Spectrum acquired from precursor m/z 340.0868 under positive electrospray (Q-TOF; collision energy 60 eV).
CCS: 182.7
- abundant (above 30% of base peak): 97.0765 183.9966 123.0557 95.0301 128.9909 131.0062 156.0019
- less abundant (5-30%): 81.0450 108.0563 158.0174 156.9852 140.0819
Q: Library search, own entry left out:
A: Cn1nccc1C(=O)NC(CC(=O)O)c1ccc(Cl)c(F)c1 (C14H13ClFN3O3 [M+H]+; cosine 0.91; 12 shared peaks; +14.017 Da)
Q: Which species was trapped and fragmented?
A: [M+H]+
Q: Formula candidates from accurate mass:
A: C15H15ClFN3O3 (+2.7 ppm), C10H15F2N5O4S (-5.2 ppm), C12H15F2NO8 (+8.7 ppm); 93 CHNOPSFCl formulas within 10 ppm
Q: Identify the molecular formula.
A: C15H15ClFN3O3
Q: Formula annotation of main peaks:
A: 183.9966 C8H4ClFNO+; 128.9909 C6H3ClF+; 123.0557 C6H7N2O+; 97.0765 C5H9N2+; 95.0301 C6H4F+
Q: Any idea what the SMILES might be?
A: Cc1cc(C(=O)NC(CC(=O)O)c2ccc(Cl)c(F)c2)n(C)n1
